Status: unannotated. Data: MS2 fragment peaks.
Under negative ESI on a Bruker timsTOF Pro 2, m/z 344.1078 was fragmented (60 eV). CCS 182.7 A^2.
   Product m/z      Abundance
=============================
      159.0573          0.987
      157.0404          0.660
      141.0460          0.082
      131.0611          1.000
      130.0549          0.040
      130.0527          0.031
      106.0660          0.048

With [M-H]- as the ion type, we get M = 344.1078 + 1.0073 = 345.1151.
formula_candidates=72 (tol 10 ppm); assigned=C17H19N3O3S; error=+1.1 ppm; rdbe=10
My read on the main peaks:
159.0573 C9H7N2O-, loss of C8H11NO2S
157.0404 C9H5N2O-, loss of C8H13NO2S
141.0460 C9H5N2-, loss of C8H13NO3S
131.0611 C8H7N2-, loss of C9H11NO3S
130.0549 C8H6N2-, loss of C9H12NO3S
106.0660 C7H8N-, loss of C10H10N2O3S
Bond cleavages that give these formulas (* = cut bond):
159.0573 *C(=O)Nc1cccc2c1CCN2*
157.0404 *C(=O)Nc1cccc2c1CCN2*
131.0611 *Nc1cccc2c1CCN2*
130.0549 *Nc1cccc2c1CCN2*
Annotation: CC(C(=O)Nc1cccc2c1CCN2S(C)(=O)=O)c1cccnc1, C17H19N3O3S
